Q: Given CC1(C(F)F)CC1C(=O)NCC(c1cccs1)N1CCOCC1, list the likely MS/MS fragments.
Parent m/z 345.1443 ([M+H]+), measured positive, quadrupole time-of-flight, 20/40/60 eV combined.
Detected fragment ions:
345.1447  114 C16H23F2N2O2S+; 258.0767  999 C12H14F2NOS+; 238.0703  156; 133.0465  395 C6H7F2O+; 126.0376  559 C6H8NS+; 113.0402  264 C6H6FO+; 97.0106  111 C5H5S+; 85.0450  268 C5H6F+
CCS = 172.6
